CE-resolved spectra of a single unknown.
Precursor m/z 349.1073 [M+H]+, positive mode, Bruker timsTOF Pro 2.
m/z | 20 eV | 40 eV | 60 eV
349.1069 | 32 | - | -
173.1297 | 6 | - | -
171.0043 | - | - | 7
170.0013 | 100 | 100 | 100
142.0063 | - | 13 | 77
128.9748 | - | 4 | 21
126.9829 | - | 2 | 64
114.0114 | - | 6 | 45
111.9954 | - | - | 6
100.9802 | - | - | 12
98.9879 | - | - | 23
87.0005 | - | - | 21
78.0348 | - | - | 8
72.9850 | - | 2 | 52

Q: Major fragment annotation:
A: 170.0013 C7H5ClNO2+, 142.0063 C6H5ClNO+, 114.0114 C5H5ClN+, 98.9879 C4H2ClN+
Q: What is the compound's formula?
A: C16H17ClN4O3
Q: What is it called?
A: 3-chloro-5-[3-(3-cyclopropyl-1,2,4-oxadiazol-5-yl)pyrrolidine-1-carbonyl]-2-methoxypyridine
Q: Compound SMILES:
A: COc1ncc(C(=O)N2CCC(c3nc(C4CC4)no3)C2)cc1Cl
